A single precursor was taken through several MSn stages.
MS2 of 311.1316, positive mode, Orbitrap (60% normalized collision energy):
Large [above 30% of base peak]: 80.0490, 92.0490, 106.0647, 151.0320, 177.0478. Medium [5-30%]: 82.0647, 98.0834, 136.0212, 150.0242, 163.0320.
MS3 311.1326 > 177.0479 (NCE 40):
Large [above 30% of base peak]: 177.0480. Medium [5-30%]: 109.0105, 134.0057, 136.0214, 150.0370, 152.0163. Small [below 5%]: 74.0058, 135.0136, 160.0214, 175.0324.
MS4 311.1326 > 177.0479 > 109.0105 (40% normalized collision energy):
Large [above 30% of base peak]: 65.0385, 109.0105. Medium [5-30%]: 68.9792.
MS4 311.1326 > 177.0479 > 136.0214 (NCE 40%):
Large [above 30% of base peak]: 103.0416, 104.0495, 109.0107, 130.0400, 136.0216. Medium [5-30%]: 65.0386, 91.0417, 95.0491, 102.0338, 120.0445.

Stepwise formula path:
C17H19N4S+ -(C8H10N2)-> C9H9N2S+ -(C2H3N)-> C7H6NS+
{"adduct": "[M+H]+", "formula": "C17H18N4S", "smiles": "c1ccc2c(N3CCN(Cc4ccncc4)CC3)nsc2c1"}
